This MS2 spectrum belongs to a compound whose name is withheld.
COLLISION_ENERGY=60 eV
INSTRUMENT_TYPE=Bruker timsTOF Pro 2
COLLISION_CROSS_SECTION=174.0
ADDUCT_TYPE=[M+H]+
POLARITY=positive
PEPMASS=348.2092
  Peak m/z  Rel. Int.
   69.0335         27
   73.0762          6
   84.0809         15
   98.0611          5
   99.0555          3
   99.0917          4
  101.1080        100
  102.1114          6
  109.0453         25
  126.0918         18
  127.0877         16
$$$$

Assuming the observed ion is [M+H]+, M is 348.2092 - 1.0073 = 347.2019 Da.
Formula: C19H26FN3O2, +2.9 ppm, RDBE 8 (one of 28 candidates at 10 ppm).
Fragment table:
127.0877 C6H11N2O+, loss of C13H16FNO
126.0918 C7H12NO+, loss of C12H15FN2O
109.0453 C7H6F+, loss of C12H21N3O2; fluorobenzyl
101.1080 C5H13N2+, loss of C14H14FNO2
84.0809 C5H10N+, loss of C14H17FN2O2
73.0762 C3H9N2+, loss of C16H18FNO2
69.0335 C4H5O+, loss of C15H22FN3O
Fragments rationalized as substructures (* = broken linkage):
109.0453 *Cc1ccccc1F
101.1080 *N1CCCN(*)CC1
69.0335 *C(=O)C1CC1
Candidate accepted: C(c1ccccc1F)C(C)NC(=O)N1CCCN(C(=O)C2CC2)CC1, C19H26FN3O2.
